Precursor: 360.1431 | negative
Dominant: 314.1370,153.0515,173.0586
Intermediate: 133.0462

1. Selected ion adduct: [M+HCOO]-
2. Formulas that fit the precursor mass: C12H26ClNO6 (+0.1 ppm), C16H20F3NO2 (+0.9 ppm), C8H19F2N7O4 (-5.6 ppm), C10H23ClFN5O3 (-7.8 ppm); 37 CHNOPSFCl formulas within 10 ppm
3. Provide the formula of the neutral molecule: C16H20F3NO2
4. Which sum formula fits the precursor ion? C17H21F3NO4-
5. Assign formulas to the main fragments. 314.1370 C16H19F3NO2-, 173.0586 C9H8F3-, 153.0515 C9H7F2-, 133.0462 C9H6F-
6. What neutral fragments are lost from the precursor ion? CH2O2 (formic acid from the adduct) to 314.1370
7. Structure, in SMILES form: CC(CNC(=O)C1CCOCC1)c1ccc(C(F)(F)F)cc1
8. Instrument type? Bruker timsTOF Pro 2
9. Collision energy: stepped 20/40/60 eV
10. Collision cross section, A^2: 194.5
